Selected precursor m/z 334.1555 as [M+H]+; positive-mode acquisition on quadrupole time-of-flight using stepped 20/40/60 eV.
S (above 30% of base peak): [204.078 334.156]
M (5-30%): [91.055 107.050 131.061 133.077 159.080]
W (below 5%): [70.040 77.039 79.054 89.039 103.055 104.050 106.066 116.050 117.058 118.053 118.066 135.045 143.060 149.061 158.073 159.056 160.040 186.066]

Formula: C20H19N3O2
Name: 1-benzylcyclopropyl 3-methyl-4-(1H-1,2,4-triazol-1-yl)benzoate
Smiles: C(c1ccccc1)C1(OC(=O)c2ccc(-n3cncn3)c(C)c2)CC1
